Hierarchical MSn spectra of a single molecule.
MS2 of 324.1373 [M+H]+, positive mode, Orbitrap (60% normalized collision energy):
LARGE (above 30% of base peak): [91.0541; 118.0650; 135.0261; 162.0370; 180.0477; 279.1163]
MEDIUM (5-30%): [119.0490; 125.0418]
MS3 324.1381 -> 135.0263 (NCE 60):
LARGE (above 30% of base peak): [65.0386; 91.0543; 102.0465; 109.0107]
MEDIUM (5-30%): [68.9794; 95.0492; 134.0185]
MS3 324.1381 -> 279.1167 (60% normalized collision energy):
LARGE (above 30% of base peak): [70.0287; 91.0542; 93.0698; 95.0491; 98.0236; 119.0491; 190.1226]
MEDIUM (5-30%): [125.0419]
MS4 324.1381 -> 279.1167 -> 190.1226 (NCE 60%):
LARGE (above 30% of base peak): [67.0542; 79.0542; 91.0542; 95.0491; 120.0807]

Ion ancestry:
C15H22N3O3S+ -(C7H15N3O3)-> C8H7S+
C15H22N3O3S+ -(CH3NO)-> C14H19N2O2S+
Formula	C15H21N3O3S
Smiles	NC(=O)C1(O)CCN(C(=O)c2scnc2C2CCCC2)CC1
Name	1-(4-cyclopentyl-1,3-thiazole-5-carbonyl)-4-hydroxypiperidine-4-carboxamide
